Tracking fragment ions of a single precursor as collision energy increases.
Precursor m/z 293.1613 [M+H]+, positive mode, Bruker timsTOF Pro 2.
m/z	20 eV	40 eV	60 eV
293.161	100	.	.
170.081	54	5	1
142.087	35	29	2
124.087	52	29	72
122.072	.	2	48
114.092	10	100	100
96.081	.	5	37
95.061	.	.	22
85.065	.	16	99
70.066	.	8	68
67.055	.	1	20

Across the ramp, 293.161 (C14H21N4O3+) is the base peak at the low end and 114.092 (C6H12NO+) at the high end.
1. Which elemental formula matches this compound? C14H20N4O3
2. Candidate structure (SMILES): O=C(CN1CCCCC(O)C1=O)N1CCn2ccnc2C1
3. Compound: 3-hydroxy-1-(2-{5H,6H,7H,8H-imidazo[1,2-a]pyrazin-7-yl}-2-oxoethyl)azepan-2-one
